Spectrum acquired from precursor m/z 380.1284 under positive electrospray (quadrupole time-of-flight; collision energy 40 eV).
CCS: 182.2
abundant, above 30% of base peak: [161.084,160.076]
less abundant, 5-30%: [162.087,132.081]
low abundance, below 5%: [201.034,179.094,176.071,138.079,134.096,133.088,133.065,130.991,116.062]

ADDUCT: [M+H]+
FORMULA: C17H21N3O5S
SMILES: CN(c1cccc(CCC(=O)O)c1)S(=O)(=O)c1cnn(C2CCOC2)c1
